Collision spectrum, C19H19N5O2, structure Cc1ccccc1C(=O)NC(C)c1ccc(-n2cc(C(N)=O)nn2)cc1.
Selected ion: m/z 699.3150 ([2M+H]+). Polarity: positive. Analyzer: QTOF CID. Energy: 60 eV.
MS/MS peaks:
strong (>30%): 187.087 170.060 120.082 144.082 136.076
medium (5-30%): 119.050
Ion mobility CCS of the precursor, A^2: 263.9
